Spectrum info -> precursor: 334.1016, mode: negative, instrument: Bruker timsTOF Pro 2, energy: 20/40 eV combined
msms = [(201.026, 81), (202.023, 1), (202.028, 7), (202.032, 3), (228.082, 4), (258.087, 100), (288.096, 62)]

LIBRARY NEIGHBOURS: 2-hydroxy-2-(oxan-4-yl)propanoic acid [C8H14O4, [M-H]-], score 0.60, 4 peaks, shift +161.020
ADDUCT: [M+HCOO]-
NEUTRAL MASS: 289.1038
FORMULA: C12H14F3N3O2
FRAGMENTS: 288.096 C12H13F3N3O2-; 258.087 C11H11F3N3O-
GROUPS: alcohol, urea, pyridine, trifluoromethyl
SMILES: O=C(NCc1cccc(C(F)(F)F)n1)NC1CC1CO
NAME: 3-[(1R,2R)-2-(hydroxymethyl)cyclopropyl]-1-{[6-(trifluoromethyl)pyridin-2-yl]methyl}urea
